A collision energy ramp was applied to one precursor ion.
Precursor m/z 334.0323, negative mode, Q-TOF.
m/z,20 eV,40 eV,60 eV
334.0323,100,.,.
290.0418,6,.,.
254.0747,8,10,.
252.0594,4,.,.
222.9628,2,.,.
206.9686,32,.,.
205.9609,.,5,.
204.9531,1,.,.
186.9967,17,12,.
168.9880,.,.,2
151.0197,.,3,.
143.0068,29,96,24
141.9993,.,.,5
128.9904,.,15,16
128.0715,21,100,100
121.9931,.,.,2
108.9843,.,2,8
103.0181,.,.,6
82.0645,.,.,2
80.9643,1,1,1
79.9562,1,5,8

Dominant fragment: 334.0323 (C13H14ClFNO4S-) at low energy, 128.0715 (C6H10NO2-) at high energy.
How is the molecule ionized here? [M-H]-. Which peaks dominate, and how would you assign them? 206.9686 C7H5ClFO2S-; 143.0068 C7H5ClF-; 128.9904 C6H3ClF-; 128.0715 C6H10NO2-. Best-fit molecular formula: C13H15ClFNO4S. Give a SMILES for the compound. c1(Cl)ccc(CS(=O)(=O)N2CCCCC2C(=O)O)cc1F.
